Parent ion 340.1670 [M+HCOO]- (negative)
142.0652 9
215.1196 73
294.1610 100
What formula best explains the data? C18H21N3O. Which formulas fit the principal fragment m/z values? 294.1610 C18H20N3O-; 215.1196 C13H15N2O-; 142.0652 C10H8N-. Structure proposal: c1ccc2c(CC3COCCN3Cc3cc[nH]c3)c[nH]c2c1. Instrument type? Bruker timsTOF Pro 2. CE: stepped 20/40/60 eV. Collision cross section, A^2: 179.6.
